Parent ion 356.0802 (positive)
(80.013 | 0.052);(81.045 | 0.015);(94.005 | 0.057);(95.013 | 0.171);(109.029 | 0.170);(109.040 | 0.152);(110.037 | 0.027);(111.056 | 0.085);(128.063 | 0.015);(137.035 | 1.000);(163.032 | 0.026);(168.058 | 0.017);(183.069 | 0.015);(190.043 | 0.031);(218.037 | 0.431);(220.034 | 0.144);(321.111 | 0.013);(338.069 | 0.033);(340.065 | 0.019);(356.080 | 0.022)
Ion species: [M+H]+. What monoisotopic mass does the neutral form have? 355.0724. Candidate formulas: C19H9F4N3 (-0.9 ppm), C18H14ClN3O3 (+1.6 ppm), C10H21ClF2NO6P (-9.5 ppm); 114 CHNOPSFCl formulas within 10 ppm. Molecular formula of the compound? C18H14ClN3O3. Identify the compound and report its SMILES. Cn1nc(C(=O)Nc2ccc(Oc3ccccc3Cl)cc2)ccc1=O. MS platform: Bruker timsTOF Pro 2. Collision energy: 40 eV. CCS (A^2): 188.8.
